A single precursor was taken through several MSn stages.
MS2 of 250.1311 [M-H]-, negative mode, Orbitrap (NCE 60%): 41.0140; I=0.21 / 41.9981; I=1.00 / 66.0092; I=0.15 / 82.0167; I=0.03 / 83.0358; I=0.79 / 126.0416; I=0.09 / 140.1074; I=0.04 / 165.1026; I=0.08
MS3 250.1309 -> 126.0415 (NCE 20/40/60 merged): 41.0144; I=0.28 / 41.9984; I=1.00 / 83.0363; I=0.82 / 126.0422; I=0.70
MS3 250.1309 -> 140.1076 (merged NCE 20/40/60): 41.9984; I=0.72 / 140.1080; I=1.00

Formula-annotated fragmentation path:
C11H16N5O2- -(C8H12O)-> C3H4N5O-
C11H16N5O2- -(C3H2N4O)-> C8H14NO-
1. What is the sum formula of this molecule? C11H17N5O2
2. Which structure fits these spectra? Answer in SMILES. C1(CCC(=O)Nc2n[nH]nc2C(N)=O)CCCC1
3. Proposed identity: 4-(3-cyclopentylpropanamido)-1H-1,2,3-triazole-5-carboxamide
